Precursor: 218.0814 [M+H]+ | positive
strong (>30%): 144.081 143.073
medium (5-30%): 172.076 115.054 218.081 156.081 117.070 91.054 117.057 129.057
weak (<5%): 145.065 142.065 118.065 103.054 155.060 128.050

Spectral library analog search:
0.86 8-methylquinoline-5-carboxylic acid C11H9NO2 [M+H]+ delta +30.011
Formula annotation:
C12H11NO3
Assign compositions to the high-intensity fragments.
172.076 C11H10NO+, 144.081 C10H10N+, 143.073 C10H9N+
What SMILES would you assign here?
Cc1cc(C)c2[nH]cc(C(=O)O)c(=O)c2c1
Which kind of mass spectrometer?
Orbitrap ID-X
Which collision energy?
60% (normalized)
